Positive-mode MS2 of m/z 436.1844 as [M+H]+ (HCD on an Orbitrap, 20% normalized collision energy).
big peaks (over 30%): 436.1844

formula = C22H24F3N3O3
